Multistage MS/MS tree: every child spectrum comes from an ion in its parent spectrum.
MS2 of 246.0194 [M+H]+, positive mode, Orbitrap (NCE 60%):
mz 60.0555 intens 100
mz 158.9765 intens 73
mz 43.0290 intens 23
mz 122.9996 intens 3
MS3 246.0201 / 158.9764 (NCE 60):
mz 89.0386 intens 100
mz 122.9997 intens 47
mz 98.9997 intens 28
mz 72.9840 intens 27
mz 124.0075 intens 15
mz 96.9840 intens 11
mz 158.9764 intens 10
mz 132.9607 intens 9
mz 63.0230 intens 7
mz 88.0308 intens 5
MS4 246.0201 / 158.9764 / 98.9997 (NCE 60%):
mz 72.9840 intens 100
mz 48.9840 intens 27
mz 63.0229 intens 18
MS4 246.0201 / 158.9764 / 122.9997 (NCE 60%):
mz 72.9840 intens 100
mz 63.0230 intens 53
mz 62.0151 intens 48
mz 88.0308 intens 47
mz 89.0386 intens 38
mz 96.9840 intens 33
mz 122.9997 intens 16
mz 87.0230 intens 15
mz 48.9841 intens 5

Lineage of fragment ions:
C9H10Cl2N3O+, minus C2H5N3O gives C7H5Cl2+, minus C2HCl gives C5H4Cl+
C9H10Cl2N3O+, minus C2H5N3O gives C7H5Cl2+, minus ClH gives C7H4Cl+
Suggest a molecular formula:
C9H9Cl2N3O
Record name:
guanfacine
Give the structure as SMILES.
NC(N)=NC(=O)Cc1c(Cl)cccc1Cl
